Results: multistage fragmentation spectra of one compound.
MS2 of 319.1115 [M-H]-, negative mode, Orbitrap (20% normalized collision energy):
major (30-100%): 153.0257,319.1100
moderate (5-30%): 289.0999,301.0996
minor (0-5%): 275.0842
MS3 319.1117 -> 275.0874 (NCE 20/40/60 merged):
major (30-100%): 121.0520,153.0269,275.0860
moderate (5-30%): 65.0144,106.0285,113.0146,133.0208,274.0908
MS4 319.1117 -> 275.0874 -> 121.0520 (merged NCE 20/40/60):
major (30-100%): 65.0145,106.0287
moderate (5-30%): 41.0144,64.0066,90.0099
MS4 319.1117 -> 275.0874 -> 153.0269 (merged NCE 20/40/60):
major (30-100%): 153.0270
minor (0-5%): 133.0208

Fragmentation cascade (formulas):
C14H13F2N6O- -(C2H4O)-> C12H9F2N6-
Formula	C14H14F2N6O
Name	2-((6-((3,4-difluorophenyl)amino)-1-methyl-1H-pyrazolo[3,4-d]pyrimidin-4-yl)amino)ethanol
Smiles	Cn1ncc2c(NCCO)nc(Nc3ccc(F)c(F)c3)nc21
